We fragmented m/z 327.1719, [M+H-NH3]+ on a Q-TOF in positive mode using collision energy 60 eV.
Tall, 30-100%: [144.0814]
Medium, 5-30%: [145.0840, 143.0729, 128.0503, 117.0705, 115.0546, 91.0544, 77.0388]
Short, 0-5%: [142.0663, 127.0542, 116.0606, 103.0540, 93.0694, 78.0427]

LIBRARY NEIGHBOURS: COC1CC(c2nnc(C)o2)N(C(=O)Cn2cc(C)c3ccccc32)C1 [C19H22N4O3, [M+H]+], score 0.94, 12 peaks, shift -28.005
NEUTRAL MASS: 343.1896
CANDIDATE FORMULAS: C13H27F2N3O5 (-2.1 ppm), C19H25N3O3 (+4.6 ppm), C11H29N5O5S (+6.5 ppm); 38 CHNOPSFCl formulas within 10 ppm
FORMULA: C19H25N3O3
PRECURSOR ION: C19H23N2O3+
GROUPS: amide, benzene ring, indole
SMILES: Cc1cn(CC(=O)NC(CC(N)=O)C2CCOCC2)c2ccccc12
